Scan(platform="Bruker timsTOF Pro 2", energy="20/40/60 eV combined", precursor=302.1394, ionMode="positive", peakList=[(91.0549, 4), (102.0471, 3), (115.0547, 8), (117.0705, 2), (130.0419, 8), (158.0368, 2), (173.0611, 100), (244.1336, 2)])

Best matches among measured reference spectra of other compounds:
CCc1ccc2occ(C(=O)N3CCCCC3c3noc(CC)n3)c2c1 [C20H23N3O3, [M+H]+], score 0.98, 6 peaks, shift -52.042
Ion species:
[M+H]+
Possible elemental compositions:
C17H19NO4 (+2.4 ppm), C11H20N5O3P (+5.8 ppm), C17H20ClN3 (-8.1 ppm); 31 CHNOPSFCl formulas within 10 ppm
Write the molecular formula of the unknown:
C17H19NO4
What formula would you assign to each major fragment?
173.0611 C11H9O2+; 130.0419 C9H6O+; 115.0547 C9H7+
Q: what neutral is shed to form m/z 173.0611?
C6H11NO2
Which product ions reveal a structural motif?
91.0549 = benzyl/tropylium
What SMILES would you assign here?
C1(C)(C)COC(=O)C1NC(=O)c1coc2ccc(CC)cc12
Which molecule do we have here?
N-(4,4-dimethyl-2-oxooxolan-3-yl)-5-ethyl-1-benzofuran-3-carboxamide
